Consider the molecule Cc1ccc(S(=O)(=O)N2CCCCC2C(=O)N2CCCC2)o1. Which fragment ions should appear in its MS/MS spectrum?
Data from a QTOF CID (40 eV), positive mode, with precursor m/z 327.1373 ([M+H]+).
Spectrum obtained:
144.9960: 999 C5H5O3S+ | 228.0697: 447 C10H14NO3S+ | 97.0290: 337 | 164.1079: 126 C10H14NO+ | 136.1127: 69 C9H14N+ | 81.0342: 58 C5H5O+ | 84.0815: 53 C5H10N+ | 131.0406: 42 C5H9NOS+ | 164.0383: 37 | 217.1011: 29 C9H17N2O2S+ | 148.0435: 21 C5H10NO2S+
